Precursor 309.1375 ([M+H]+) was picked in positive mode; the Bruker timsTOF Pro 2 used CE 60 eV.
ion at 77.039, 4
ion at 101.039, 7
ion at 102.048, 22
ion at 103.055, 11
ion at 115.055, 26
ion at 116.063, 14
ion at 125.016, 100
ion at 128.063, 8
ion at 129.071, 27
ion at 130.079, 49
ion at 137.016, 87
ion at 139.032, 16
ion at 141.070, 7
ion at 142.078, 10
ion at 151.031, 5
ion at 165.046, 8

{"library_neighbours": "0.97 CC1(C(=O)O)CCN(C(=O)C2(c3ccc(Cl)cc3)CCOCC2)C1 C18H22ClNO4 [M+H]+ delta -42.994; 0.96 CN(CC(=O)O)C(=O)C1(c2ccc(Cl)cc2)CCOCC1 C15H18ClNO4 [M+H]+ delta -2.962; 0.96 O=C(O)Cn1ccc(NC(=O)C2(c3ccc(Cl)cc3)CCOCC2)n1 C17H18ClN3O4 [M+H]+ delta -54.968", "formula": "C16H21ClN2O2", "fragments": "137.016 C8H6Cl+, 130.079 C10H10+, 125.016 C7H6Cl+", "groups": "amide; primary amine; benzene ring; pyrrolidine; aryl chloride", "smiles": "NC1CCN(C(=O)C2(c3ccc(Cl)cc3)CCOCC2)C1", "name": "1-[4-(4-chlorophenyl)oxane-4-carbonyl]pyrrolidin-3-amine"}
